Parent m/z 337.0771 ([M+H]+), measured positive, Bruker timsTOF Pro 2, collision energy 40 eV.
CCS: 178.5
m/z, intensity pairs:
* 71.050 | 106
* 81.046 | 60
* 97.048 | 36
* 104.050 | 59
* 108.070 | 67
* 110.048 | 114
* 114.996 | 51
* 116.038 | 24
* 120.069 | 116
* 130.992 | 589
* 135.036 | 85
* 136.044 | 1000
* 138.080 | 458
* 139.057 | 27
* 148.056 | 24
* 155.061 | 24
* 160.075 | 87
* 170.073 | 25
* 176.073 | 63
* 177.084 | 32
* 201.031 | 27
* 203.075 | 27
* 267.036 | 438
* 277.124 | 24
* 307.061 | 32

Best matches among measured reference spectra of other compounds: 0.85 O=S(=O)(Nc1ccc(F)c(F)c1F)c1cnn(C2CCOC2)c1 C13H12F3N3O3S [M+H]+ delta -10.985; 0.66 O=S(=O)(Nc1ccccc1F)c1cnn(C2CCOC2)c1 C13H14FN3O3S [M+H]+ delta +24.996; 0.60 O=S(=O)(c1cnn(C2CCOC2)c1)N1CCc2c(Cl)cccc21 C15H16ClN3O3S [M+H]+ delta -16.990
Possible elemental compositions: C14H13FN4O3S (+1.7 ppm), C9H20O11S (-8.4 ppm), C11H15Cl2FN6O (+8.9 ppm), C11H9FN8O4 (-9.7 ppm), C10H17Cl2F3N4O (-9.9 ppm); 111 CHNOPSFCl formulas within 10 ppm
Assigned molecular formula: C14H13FN4O3S
Major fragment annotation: 267.036 C10H8FN4O2S+; 135.036 C7H4FN2+; 114.996 C3H3N2OS+; 110.048 C5H6N2O+; 71.050 C4H7O+
Identify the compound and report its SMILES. N#Cc1ccc(F)c(NS(=O)(=O)c2cnn(C3CCOC3)c2)c1
